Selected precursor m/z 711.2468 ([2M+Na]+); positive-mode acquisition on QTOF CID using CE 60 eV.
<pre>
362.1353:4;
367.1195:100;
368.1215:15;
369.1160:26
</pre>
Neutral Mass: 344.1292
Formula: C19H21ClN2O2
